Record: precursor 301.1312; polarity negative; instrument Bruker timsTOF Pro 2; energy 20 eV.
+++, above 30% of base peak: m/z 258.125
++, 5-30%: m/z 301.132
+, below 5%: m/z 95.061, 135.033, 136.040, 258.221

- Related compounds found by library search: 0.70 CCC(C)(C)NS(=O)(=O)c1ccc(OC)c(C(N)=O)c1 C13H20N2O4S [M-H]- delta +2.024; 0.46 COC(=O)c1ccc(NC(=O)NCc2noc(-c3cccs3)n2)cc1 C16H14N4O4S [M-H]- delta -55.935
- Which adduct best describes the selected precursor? [M-H]-
- Enter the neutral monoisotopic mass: 302.1379
- Which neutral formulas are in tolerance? C9H24Cl2N6O (-1.3 ppm), C12H19FN4O4 (-1.8 ppm), C15H18N4O3 (+1.9 ppm); 32 CHNOPSFCl formulas within 10 ppm
- Provide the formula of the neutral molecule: C15H18N4O3
- Tentative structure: Cc1cc(C)n(CCOC(=O)c2ccc(NC(N)=O)cc2)n1
